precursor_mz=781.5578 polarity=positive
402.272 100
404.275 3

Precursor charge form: [2M+Na]+
What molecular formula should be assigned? C21H37N3O3
Which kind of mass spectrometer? Bruker timsTOF Pro 2
Energy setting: 20/40/60 eV combined
CCS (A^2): 286.0
